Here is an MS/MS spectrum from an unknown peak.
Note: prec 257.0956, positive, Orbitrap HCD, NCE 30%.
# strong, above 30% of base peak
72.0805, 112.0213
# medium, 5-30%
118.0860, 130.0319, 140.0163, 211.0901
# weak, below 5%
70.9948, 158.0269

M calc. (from [M+H]+): 257.0956 - 1.0073 = 256.0883 Da
The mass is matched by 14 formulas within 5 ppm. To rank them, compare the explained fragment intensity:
C11H16N2O3S +0.6 ppm, 100%
C8H17FN2O4S -3.8 ppm, 62%
C6H11F3N6O2 -4.8 ppm, 55%
C11H16N2O3S (+0.6 ppm, RDBE 5) gives the best fit to the product ions.
Fragment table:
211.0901 C10H15N2OS+, loss of formic acid (or H2O + CO) (CH2O2)
140.0163 C6H6NOS+, loss of C5H11NO2
118.0860 C5H12NO2+, loss of C6H5NOS
112.0213 C5H6NS+, loss of C6H11NO3
72.0805 C4H10N+, loss of C7H7NO3S
Interpreted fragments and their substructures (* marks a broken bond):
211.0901 *C(CC)N(C)C(=O)Cc1csc(C)n1
140.0163 *C(=O)Cc1csc(C)n1
118.0860 *N(C)C(CC)C(=O)O
112.0213 *Cc1csc(C)n1
The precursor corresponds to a C11H16N2O3S species with structure CCC(C(=O)O)N(C)C(=O)Cc1csc(C)n1.
